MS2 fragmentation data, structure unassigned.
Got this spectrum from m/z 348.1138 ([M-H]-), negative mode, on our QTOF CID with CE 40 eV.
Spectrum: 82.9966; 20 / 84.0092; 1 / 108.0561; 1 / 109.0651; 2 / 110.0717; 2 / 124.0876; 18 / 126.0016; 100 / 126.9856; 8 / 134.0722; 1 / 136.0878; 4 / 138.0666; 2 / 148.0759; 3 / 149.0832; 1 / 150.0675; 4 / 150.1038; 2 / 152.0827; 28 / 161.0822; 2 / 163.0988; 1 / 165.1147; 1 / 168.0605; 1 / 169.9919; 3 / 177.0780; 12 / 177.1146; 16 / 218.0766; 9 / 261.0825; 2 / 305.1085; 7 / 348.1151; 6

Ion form [M-H]-; neutral M computed as 348.1138 + 1.0073 = 349.1211.
Of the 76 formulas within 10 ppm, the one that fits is C15H19N5O3S (+0.6 ppm, RDBE 9).
Main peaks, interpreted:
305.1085 C14H17N4O2S-, loss of isocyanic acid (CHNO)
177.1146 C9H13N4-, loss of C6H5NO3S
177.0780 C8H9N4O-, loss of C7H9NO2S
152.0827 C7H10N3O-, loss of C8H8N2O2S
126.0016 C5H4NOS-, loss of C10H14N4O2
124.0876 C6H10N3-, loss of C9H8N2O3S
82.9966 C4H3S-, loss of C11H15N5O3
Confirmed: CC(C)c1n[nH]c(C2CN(C(=O)c3cc(C(N)=O)cs3)CCO2)n1 (C15H19N5O3S).
